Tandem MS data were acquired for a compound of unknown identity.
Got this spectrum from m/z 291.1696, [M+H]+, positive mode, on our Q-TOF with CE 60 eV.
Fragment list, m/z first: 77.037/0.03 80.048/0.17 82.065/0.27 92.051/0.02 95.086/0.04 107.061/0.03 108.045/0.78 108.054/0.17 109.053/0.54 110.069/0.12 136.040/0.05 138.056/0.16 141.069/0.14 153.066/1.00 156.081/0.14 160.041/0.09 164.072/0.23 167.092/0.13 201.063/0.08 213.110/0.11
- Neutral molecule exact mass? 290.1630
- Write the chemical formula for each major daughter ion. 164.072 C9H10NO2+; 160.041 C9H6NO2+; 153.066 C7H9N2O2+; 138.056 C7H8NO2+; 109.053 C6H7NO+; 108.045 C6H6NO+; 82.065 C5H8N+; 80.048 C5H6N+
- Which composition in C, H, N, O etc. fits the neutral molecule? C16H22N2O3
- What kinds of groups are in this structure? amide; pyridine
- Any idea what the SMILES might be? Cn1cc(C(=O)NC2CCOC23CCCCC3)ccc1=O
